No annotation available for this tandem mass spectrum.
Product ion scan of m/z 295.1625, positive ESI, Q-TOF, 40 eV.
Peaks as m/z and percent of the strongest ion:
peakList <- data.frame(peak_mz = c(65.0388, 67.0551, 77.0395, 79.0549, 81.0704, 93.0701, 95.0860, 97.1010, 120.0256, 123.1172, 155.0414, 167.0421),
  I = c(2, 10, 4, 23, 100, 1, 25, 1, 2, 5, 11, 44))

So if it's [M+H]+, the molecule itself is 295.1625 - 1.0073 = 294.1552 Da.
Elemental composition C16H20F2N2O (+2.9 ppm, RDBE 7), picked from 21 formulas within 10 ppm.
Assigned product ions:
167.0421 C8H5F2N2+, loss of C8H16O
155.0414 C7H5F2N2+, loss of C9H16O
95.0860 C7H11+, loss of C9H10F2N2O
81.0704 C6H9+, loss of C10H12F2N2O
67.0551 C5H7+, loss of C11H14F2N2O
Interpreted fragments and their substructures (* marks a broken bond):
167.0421 *CNc1c(F)cc(C#N)cc1F
155.0414 *Nc1c(F)cc(C#N)cc1F
81.0704 *C1(*)CCCCC1
67.0551 *CCCCC*
Formula C16H20F2N2O - structure C1CCCCC1(CCO)CNc1c(F)cc(C#N)cc1F.
